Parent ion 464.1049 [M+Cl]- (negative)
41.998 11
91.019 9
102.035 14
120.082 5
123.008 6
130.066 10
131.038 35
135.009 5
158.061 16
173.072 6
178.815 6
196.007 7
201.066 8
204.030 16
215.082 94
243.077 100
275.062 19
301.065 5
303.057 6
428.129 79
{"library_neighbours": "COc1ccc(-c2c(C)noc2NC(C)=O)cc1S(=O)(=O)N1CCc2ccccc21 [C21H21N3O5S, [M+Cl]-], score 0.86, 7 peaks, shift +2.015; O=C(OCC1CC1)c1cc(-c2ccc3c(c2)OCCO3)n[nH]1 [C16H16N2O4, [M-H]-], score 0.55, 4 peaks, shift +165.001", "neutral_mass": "429.1358", "formula": "C21H23N3O5S", "neutral_losses": "ClH (hydrogen chloride) to 428.129", "diagnostic_ions": "41.998 = cyanate", "smiles": "COc1ccc(-c2c(C)noc2NC(C)=O)cc1S(=O)(=O)N(C)c1ccc(C)cc1", "name": "N-(4-{4-METHOXY-3-[METHYL(4-METHYLPHENYL)SULFAMOYL]PHENYL}-3-METHYL-1,2-OXAZOL-5-YL)ACETAMIDE", "instrument": "Orbitrap ID-X, MSn scans merged into one pseudo-MS2", "collision_energy": "stepped or merged NCE 15/20/40/60"}
